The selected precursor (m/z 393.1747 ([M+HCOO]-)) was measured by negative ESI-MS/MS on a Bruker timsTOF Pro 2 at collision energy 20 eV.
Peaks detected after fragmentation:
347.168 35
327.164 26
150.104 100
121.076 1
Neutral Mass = 348.1762
Formula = C18H22F2N4O
Fragments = 347.168 C18H21F2N4O-; 150.104 C8H12N3-
Groups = urea, benzene ring, piperidine, pyrazole, aryl fluoride
Smiles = CC(CNC(=O)N1CCC(c2ccn[nH]2)CC1)c1ccc(F)cc1F
